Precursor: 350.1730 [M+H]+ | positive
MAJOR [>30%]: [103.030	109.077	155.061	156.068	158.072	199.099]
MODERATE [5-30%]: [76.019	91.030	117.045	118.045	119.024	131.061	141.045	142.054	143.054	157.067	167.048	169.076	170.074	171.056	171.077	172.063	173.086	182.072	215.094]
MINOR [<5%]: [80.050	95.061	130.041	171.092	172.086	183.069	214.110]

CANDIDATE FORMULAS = C18H19N7O (+1.8 ppm), C18H27N3S2 (+3.1 ppm), C12H23F4N3O4 (+9.3 ppm); 49 CHNOPSFCl formulas within 10 ppm
FORMULA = C18H19N7O
FRAGMENTS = 158.072 C9H8N3+, 156.068 C10H8N2+, 155.061 C10H7N2+, 142.054 C9H6N2+, 109.077 C6H9N2+
SMILES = Cc1cc(C)n(Cc2nc(-c3ccc(-n4nc(C)cc4C)nc3)no2)n1
INSTRUMENT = Bruker timsTOF Pro 2
COLLISION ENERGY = 60 eV
CCS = 194.8
